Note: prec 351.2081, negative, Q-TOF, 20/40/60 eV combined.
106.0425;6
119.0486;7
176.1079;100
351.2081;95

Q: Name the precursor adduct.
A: [M-H]-
Q: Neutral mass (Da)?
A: 352.2151
Q: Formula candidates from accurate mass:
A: C22H28N2O2 (+0.8 ppm), C14H33ClN6S (-6.3 ppm), C15H33FN4S2 (+6.6 ppm), C17H26F2N6 (-9.4 ppm); 30 CHNOPSFCl formulas within 10 ppm
Q: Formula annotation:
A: C22H28N2O2
Q: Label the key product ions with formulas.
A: 176.1079 C11H14NO-; 119.0486 C8H7O-; 106.0425 C7H6O-
Q: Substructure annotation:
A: phenol, urea, benzene ring, piperidine
Q: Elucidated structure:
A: CC(CCc1ccccc1)NC(=O)N1CCC(c2ccc(O)cc2)CC1
